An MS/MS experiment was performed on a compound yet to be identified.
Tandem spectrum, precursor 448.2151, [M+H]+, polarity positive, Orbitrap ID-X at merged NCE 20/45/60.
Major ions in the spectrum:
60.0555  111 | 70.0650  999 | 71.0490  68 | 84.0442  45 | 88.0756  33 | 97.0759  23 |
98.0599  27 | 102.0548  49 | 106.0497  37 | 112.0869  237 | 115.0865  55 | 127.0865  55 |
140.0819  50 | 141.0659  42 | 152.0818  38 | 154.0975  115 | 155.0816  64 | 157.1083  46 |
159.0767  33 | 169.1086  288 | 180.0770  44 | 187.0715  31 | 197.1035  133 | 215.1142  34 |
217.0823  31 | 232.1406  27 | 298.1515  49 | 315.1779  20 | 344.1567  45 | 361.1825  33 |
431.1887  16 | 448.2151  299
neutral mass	447.2078
fragments	197.1035 C8H13N4O2+, 169.1086 C7H13N4O+, 154.0975 C7H12N3O+, 112.0869 C5H10N3+, 70.0650 C4H8N+
formula	C16H29N7O8
rdbe	6
groups	carboxylic acid, amide, alcohol, primary amine, guanidine
smiles	NC(N)=NCCCC(N)C(=O)NCC(=O)NC(CCC(=O)O)C(=O)NC(CO)C(=O)O
name	Arg-gly-glu-ser
